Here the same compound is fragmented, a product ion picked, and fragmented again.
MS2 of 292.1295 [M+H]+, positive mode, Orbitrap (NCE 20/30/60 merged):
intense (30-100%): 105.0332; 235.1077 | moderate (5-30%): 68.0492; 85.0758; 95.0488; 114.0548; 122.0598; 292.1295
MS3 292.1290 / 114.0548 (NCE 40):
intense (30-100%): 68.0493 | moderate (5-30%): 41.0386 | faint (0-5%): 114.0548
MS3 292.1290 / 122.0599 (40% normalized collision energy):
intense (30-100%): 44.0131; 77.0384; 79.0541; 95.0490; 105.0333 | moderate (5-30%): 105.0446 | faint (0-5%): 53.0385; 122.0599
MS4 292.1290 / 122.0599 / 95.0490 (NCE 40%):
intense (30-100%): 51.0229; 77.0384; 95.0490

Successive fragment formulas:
C14H18N3O4+, minus C9H10N2O2 gives C5H8NO2+
C14H18N3O4+, minus C7H10N2O3 gives C7H8NO+, minus CHN gives C6H7O+
{"formula": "C14H17N3O4", "class": "Carboxylic acids and derivatives", "name": "Danegaptide", "smiles": "NCC(=O)N1CC(NC(=O)c2ccccc2)CC1C(=O)O"}
